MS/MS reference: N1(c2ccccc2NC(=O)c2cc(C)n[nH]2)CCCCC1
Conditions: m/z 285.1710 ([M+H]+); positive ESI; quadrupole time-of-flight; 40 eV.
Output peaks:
• 267.1610  6 = C16H19N4+
• 211.0981  3 = C12H11N4+
• 199.0979  3 = C11H11N4+
• 185.1078  3 = C12H13N2+
• 177.1392  13 = C11H17N2+
• 175.1237  20 = C11H15N2+
• 173.1076  12 = C11H13N2+
• 171.0922  31 = C11H11N2+
• 147.0921  5 = C9H11N2+
• 145.0765  2 = C9H9N2+
• 130.0655  4 = C9H8N+
• 121.0757  3 = C7H9N2+
• 119.0607  4 = C7H7N2+
• 111.0554  4 = C5H7N2O+
• 109.0401  100 = C5H5N2O+
• 95.0609  7
• 83.0606  4 = C4H7N2+
CCS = 166.0
